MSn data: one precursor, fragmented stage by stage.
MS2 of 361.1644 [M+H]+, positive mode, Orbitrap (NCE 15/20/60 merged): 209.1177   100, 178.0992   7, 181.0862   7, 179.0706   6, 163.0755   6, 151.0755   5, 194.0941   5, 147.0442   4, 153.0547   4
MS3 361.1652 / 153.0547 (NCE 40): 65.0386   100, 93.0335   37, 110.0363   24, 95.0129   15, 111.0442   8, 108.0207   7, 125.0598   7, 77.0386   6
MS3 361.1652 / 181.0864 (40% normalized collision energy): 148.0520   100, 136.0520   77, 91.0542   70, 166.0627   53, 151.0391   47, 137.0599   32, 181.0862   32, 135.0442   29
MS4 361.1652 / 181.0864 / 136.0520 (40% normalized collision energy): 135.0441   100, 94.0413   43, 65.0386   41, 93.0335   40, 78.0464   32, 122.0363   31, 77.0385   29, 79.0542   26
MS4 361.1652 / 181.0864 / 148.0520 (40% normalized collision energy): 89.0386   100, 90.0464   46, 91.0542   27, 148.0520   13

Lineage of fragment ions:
C20H25O6+, minus C12H16O3 gives C8H9O3+
C20H25O6+, minus C10H12O3 gives C10H13O3+, minus C2H5O gives C8H8O2+
C20H25O6+, minus C10H12O3 gives C10H13O3+, minus CH5O gives C9H8O2+
Question: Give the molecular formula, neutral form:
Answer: C20H24O6
Question: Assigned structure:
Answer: COc1cc(C=O)ccc1OC(C)Cc1cc(OC)c(OC)c(OC)c1
